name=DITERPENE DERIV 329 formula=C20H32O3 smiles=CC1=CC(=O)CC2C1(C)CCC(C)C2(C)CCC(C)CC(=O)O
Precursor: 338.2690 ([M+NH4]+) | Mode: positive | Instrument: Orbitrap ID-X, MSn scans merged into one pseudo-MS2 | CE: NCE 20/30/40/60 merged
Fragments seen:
321.2425 / 1000 (C20H33O3+) | 303.2322 / 544 (C20H31O2+) | 285.2214 / 129 (C20H29O+) |
257.2264 / 118 (C19H29+) | 243.1744 / 113 (C17H23O+) | 135.0804 / 423 (C9H11O+) |
95.0854 / 99 (C7H11+) | 91.0541 / 127 (C7H7+)
